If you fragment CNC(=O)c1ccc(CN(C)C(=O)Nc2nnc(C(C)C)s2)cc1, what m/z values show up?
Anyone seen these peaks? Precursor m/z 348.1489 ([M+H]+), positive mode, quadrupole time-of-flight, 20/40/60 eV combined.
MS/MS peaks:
pic 77.038 / 2.5 = C6H5+; pic 90.047 / 4.2 = C7H6+; pic 91.054 / 4.5 = C7H7+; pic 105.066 / 2.7; pic 107.049 / 4.3 = C7H7O+;
pic 118.042 / 4.3; pic 120.081 / 100.0 = C8H10N+; pic 148.076 / 69.5 = C9H10NO+; pic 170.039 / 13.5 = C6H8N3OS+; pic 179.118 / 23.1 = C10H15N2O+;
pic 260.086 / 2.3 = C13H14N3OS+; pic 291.128 / 15.8 = C14H19N4OS+; pic 317.107 / 4.9 = C15H17N4O2S+; pic 348.149 / 26.6 = C16H22N5O2S+
